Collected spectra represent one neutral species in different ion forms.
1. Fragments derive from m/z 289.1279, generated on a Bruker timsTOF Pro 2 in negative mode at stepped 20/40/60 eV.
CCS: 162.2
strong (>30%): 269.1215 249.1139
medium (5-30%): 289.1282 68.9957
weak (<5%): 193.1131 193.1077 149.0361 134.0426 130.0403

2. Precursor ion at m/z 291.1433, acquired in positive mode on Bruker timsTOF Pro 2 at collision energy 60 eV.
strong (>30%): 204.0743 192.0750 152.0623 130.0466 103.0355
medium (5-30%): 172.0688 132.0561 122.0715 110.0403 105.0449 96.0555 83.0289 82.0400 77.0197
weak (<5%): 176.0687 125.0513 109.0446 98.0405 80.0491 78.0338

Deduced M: 290.1352 from 289.1279 as [M-H]-, 290.1360 from 291.1433 as [M+H]+.
- Molecular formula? C12H17F3N4O
- Major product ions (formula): from the [M-H]- precursor, 269.1215 C12H15F2N4O-, 249.1139 C12H14FN4O-, 193.1077 C9H13N4O-, 130.0403 C7H4N3-, 68.9957 CF3-
- Assigned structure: CC(C)C(=O)NCc1nnc2n1CC(C(F)(F)F)CC2
- What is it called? 2-methyl-N-{[6-(trifluoromethyl)-5H,6H,7H,8H-[1,2,4]triazolo[4,3-a]pyridin-3-yl]methyl}propanamide
